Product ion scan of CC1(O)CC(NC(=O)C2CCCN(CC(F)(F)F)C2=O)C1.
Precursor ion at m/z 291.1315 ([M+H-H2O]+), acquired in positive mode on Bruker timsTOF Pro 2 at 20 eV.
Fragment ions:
291.1307 [1000] <C13H18F3N2O2+>
225.0851 [989] <C8H12F3N2O2+>
84.0809 [853] <C5H10N+>
208.0598 [481]
273.1217 [164] <C13H16F3N2O+>
180.0628 [105] <C7H9F3NO+>
226.0829 [62]
152.0671 [54] <C6H9F3N+>
226.0948 [35]
274.1002 [28]
67.0533 [25] <C5H7+>
112.0373 [24] <C3H5F3N+>
170.0276 [24]
209.0541 [23] <C7H8F3N2O2+>
